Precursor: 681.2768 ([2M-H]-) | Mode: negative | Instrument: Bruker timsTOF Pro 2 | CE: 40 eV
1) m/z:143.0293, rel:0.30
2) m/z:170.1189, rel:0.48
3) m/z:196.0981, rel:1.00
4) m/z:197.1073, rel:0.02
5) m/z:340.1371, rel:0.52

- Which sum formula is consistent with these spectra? C15H23N3O4S
- Major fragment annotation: 196.0981 C10H14NO3-, 170.1189 C9H16NO2-, 143.0293 C5H7N2OS-
- Deduced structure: COCc1csc(NC(=O)NC(C)C2CC(C(=O)O)C2(C)C)n1
